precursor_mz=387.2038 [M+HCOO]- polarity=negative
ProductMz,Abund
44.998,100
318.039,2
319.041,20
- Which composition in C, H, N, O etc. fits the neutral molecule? C19H26N4O2
- PRECURSOR_FORMULA: C20H27N4O4-
- What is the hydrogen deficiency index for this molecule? 9
- Structure, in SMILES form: CCCCOc1ccc(NC(=O)NCc2cc(C3CC3)n(C)n2)cc1
- Instrument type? Orbitrap ID-X
- Collision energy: NCE 20%
